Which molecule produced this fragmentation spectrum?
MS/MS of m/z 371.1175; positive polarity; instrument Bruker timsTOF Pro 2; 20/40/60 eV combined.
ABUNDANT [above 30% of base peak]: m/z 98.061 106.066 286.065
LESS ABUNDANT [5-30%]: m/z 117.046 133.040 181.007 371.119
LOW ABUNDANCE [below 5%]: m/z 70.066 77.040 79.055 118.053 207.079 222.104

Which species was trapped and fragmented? [M+H]+
Give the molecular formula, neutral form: C18H18N4O3S
What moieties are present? lactam; aniline nitrogen; sulfonamide; benzene ring; pyridine
Output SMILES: O=C1CCCN1Cc1ccc(NS(=O)(=O)c2c[nH]c3ncccc23)cc1
Exam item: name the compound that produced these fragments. N-{4-[(2-oxopyrrolidin-1-yl)methyl]phenyl}-1H-pyrrolo[2,3-b]pyridine-3-sulfonamide
